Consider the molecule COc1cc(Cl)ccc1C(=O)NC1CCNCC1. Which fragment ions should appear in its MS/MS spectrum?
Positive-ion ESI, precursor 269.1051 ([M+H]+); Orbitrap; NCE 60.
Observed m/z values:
-----
169.0051;100% = C8H6ClO2+
125.9864;18% = C6H3ClO+
129.0099;12% = C6H6ClO+
139.0056;9%
55.0540;8% = C4H7+
95.0488;8% = C6H7O+
84.0804;6% = C5H10N+
56.0492;6% = C3H6N+
-----
